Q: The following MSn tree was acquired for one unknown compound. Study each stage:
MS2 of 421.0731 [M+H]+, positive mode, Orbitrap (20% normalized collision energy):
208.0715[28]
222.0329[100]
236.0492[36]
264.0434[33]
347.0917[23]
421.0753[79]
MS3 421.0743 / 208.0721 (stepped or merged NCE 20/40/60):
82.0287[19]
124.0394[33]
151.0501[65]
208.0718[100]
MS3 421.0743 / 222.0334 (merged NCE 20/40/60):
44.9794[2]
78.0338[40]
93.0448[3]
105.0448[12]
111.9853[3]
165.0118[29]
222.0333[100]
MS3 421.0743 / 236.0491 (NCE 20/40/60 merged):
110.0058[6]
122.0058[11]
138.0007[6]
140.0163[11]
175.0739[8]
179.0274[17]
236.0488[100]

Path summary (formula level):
C18H18ClN4O4S+, minus C9H10ClNO2 gives C9H8N3O2S+
C18H18ClN4O4S+, minus C8H8ClNO2 gives C10H10N3O2S+
What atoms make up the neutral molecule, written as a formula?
C18H17ClN4O4S
Give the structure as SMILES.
c1(OC)ccc(Cl)cc1NC(=O)CSc1ccnc2c1c(=O)n(C)c(=O)n2C
